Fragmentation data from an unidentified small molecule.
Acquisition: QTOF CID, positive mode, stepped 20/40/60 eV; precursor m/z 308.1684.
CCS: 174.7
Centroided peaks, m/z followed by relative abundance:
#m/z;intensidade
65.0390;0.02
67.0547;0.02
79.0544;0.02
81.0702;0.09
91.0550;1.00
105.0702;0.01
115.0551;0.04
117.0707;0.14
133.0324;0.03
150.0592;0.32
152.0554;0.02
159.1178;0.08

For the [M+H]+ case the neutral comes to 308.1684 - 1.0073 = 307.1611 Da.
17 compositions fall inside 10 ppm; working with C17H25NO2S (+1.7 ppm; RDBE 6).
Reading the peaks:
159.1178 C12H15+, loss of C5H11NO2S
150.0592 C5H12NO2S+, loss of C12H14
117.0707 C9H9+, loss of C8H17NO2S
115.0551 C9H7+, loss of C8H19NO2S
91.0550 C7H7+, loss of C10H19NO2S; benzyl/tropylium
81.0702 C6H9+, loss of C11H17NO2S
Portions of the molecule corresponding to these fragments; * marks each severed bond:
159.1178 *C(CC1CCC1)c1ccccc1
150.0592 *NCC1CCCS1(=O)=O
91.0550 *C(*)c1ccccc1
81.0702 *C(*)CC1CCC1
Structure: O=S1(=O)CCCC1CNC(CC1CCC1)c1ccccc1 (C17H25NO2S).
